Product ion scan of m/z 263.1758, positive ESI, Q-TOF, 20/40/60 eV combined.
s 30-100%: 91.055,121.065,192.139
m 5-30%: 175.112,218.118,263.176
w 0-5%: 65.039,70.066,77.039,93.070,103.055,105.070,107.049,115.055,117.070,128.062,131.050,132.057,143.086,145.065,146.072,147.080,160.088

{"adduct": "[M+H]+", "fragments": "218.118 C13H16NO2+, 192.139 C12H18NO+, 175.112 C12H15O+, 121.065 C8H9O+, 91.055 C7H7+", "neutral_losses": "C2H7N (dimethylamine or ethylamine) to 218.118", "diagnostic_ions": "91.055 = benzyl/tropylium; 77.039 = phenyl", "formula": "C15H22N2O2", "rdbe": "6", "smiles": "CCNC(=O)N1CCCC1Cc1ccccc1OC"}
